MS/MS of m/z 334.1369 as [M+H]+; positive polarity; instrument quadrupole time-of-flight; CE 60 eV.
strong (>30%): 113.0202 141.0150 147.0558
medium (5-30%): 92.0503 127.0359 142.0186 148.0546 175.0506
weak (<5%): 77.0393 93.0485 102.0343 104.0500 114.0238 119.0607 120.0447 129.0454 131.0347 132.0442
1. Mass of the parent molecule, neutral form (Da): 333.1289
2. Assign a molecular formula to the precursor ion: C17H18F2N3O2+
3. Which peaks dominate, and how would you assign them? 175.0506 C9H7N2O2+; 147.0558 C8H7N2O+; 141.0150 C7H3F2O+; 119.0607 C7H7N2+; 113.0202 C6H3F2+
4. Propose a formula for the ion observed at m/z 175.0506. C9H7N2O2+
5. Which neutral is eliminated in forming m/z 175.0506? C8H11F2N
6. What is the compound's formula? C17H17F2N3O2
7. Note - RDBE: 10
8. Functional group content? amide, tertiary amine, benzene ring, aryl fluoride
9. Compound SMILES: CN(C)Cc1ccc(C(N)=O)cc1NC(=O)c1cc(F)ccc1F
